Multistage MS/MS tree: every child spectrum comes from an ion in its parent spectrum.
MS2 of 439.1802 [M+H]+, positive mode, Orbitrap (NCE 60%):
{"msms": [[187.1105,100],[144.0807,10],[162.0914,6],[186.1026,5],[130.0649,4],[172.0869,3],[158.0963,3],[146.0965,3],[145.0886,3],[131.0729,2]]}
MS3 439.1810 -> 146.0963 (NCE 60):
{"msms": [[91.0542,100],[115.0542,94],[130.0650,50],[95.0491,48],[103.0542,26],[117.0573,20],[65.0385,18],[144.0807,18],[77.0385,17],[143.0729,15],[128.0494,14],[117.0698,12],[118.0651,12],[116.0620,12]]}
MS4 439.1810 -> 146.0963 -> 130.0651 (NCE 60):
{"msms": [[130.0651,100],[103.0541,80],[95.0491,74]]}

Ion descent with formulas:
C23H27N4O3S+ -(C13H15N3O3S)-> C10H12N+ -(CH4)-> C9H8N+
{"formula": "C23H26N4O3S", "name": "3-acetyl-N-[3-(3,5-dimethylphenyl)-1H-pyrazol-5-yl]-2,3,4,5-tetrahydro-1H-3-benzazepine-7-sulfonamide", "smiles": "CC(=O)N1CCc2ccc(S(=O)(=O)Nc3cc(-c4cc(C)cc(C)c4)[nH]n3)cc2CC1"}
